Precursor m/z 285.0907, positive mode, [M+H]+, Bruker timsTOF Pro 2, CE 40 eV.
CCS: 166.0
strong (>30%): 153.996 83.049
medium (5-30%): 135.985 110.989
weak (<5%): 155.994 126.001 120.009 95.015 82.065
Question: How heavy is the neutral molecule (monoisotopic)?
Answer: 284.0831
Question: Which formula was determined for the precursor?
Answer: C12H17N2O4S+
Question: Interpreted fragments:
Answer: 153.996 C6H4NO2S+, 135.985 C6H2NOS+, 110.989 C5H3OS+, 83.049 C5H7O+
Question: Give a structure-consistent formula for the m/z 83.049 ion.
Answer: C5H7O+
Question: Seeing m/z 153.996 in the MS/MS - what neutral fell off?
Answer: C6H13NO2
Question: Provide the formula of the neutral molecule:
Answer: C12H16N2O4S
Question: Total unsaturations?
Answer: 6
Question: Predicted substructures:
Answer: amide; methoxy; thiophene
Question: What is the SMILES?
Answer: COC1(CNC(=O)c2cc(C(N)=O)cs2)CCOC1
